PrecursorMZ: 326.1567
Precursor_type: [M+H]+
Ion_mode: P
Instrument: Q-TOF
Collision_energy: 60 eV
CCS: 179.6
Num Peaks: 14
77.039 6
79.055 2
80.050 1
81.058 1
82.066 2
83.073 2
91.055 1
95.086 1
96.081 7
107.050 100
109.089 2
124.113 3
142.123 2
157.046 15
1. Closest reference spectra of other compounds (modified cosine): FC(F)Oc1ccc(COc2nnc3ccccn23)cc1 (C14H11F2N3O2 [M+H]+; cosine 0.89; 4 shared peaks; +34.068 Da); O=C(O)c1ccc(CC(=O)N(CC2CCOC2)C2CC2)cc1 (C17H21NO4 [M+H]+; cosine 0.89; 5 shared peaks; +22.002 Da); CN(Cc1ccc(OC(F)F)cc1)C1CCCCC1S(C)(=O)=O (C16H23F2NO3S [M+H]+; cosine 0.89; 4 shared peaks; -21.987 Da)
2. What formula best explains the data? C17H21F2NO3
3. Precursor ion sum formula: C17H22F2NO3+
4. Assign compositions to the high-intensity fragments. 157.046 C8H7F2O+, 124.113 C8H14N+, 107.050 C7H7O+, 96.081 C6H10N+, 77.039 C6H5+
5. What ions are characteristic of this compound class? 107.050 = hydroxybenzyl, 77.039 = phenyl
6. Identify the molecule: 2-[4-(difluoromethoxy)phenyl]-1-{7-oxa-2-azaspiro[4.5]decan-2-yl}ethan-1-one
7. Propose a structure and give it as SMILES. O=C(Cc1ccc(OC(F)F)cc1)N1CCC2(CCCOC2)C1
